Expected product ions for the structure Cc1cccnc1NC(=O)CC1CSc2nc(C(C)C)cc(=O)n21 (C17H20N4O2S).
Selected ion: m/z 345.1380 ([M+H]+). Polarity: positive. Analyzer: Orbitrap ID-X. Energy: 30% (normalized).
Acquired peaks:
High [above 30% of base peak]: 237.0690, 175.0863 | Mid [5-30%]: 209.0742, 345.1372, 109.0757 | Low [below 5%]: 147.0914
